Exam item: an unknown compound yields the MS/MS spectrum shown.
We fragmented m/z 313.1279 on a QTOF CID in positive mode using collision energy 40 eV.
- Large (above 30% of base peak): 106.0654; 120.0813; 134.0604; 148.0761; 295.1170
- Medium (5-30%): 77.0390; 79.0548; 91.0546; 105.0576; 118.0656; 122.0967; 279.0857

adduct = [M+H]+
neutral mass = 312.1198
precursor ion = C14H16F3N4O+
diagnostic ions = 77.0390 = phenyl
formula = C14H15F3N4O
rdbe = 8
groups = amide, aniline nitrogen, benzene ring, pyrazole, trifluoromethyl
smiles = CN(C)c1cccc(C(=O)Nc2cc(C(F)(F)F)n(C)n2)c1
